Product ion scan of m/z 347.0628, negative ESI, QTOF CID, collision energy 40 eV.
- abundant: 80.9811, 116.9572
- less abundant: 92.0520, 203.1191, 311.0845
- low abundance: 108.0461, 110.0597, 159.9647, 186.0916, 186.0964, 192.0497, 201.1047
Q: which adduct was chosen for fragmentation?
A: [M-H]-
Q: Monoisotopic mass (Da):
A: 348.0699
Q: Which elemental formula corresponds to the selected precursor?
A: C17H16ClN2O2S-
Q: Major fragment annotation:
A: 311.0845 C17H15N2O2S-; 203.1191 C12H15N2O-; 116.9572 C4H2ClS-; 110.0597 C6H8NO-; 92.0520 C6H6N-; 80.9811 C4HS-
Q: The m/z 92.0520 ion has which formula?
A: C6H6N-
Q: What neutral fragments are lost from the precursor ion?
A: ClH (hydrogen chloride) to 311.0845
Q: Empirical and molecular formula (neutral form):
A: C17H17ClN2O2S
Q: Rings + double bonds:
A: 10
Q: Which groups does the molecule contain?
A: amide, benzene ring, piperidine, thiophene, aryl chloride
Q: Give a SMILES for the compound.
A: O=C(Nc1ccccc1)C1CCN(C(=O)c2ccc(Cl)s2)CC1
